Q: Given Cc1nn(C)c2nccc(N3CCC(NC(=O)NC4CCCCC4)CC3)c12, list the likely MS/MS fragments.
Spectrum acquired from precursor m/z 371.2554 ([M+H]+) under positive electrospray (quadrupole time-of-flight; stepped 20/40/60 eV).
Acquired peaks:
|No.|m/z|INTENSITY|assignment|
|:-:|:-:|:-:|:-:|
|1|272.151|1.000|C14H18N5O+|
|2|371.256|0.998|C20H31N6O+|
|3|229.146|0.690|C13H17N4+|
|4|175.099|0.424|C9H11N4+|
|5|246.172|0.095|C13H20N5+|
|6|201.114|0.048|C11H13N4+|
|7|187.102|0.040||
|8|147.078|0.032||
|9|146.072|0.029|C8H8N3+|
|10|173.083|0.023|C9H9N4+|
|11|148.086|0.022|C8H10N3+|
CCS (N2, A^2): 202.4
